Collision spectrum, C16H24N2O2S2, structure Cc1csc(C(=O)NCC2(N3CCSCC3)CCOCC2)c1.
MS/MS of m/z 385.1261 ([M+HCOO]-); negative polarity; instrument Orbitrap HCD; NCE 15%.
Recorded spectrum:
High (30-100%) | 44.998 / 339.119 / 112.985
